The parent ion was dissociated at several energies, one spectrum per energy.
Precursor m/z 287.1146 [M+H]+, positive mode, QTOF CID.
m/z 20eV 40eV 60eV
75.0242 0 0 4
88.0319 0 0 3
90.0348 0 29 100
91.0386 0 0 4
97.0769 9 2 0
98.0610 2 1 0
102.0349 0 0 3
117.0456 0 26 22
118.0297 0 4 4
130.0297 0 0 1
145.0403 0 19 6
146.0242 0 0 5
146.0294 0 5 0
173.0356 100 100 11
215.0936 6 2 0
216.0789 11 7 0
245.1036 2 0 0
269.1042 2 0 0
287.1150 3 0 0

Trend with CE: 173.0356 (C9H5N2O2+) dominant early, 90.0348 (C6H4N+) dominant late.
{"formula": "C14H14N4O3", "smiles": "O=C1CCN(C(=O)c2ccc(-c3ncon3)cc2)CCN1"}
